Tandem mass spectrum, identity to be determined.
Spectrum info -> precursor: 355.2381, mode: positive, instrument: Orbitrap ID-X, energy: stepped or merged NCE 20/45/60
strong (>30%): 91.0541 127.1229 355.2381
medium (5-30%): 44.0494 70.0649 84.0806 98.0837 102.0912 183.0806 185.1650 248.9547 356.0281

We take [M+H]+, so the intact neutral weighs 355.2381 - 1.0073 = 354.2308 Da.
How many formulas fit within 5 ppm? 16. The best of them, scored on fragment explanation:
C22H30N2O2 +0.3 ppm, 92%
C15H30N8S -1.7 ppm, 78%
C17H31ClN6 +2.7 ppm, 82%
C19H31FN2O3 -3.0 ppm, 88%
C15H27FN8O +4.6 ppm, 88%
Formula C22H30N2O2 matches the most product ion signal (+0.3 ppm, 9 rings plus double bonds).
Fragment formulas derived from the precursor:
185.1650 C10H21N2O+, loss of C12H10O
127.1229 C7H15N2+, loss of C15H16O2
102.0912 C5H12NO+, loss of C17H19NO
98.0837 C5H10N2+, loss of C17H21O2
91.0541 C7H7+, loss of C15H24N2O2
84.0806 C5H10N+, loss of C17H21NO2
70.0649 C4H8N+, loss of C18H23NO2
Fragmentation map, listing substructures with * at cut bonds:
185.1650 *CCCN1CCN(CCCO)CC1
Pretty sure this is OCCCN1CCN(CCCOc2ccccc2-c2ccccc2)CC1 - formula checks out as C22H30N2O2.
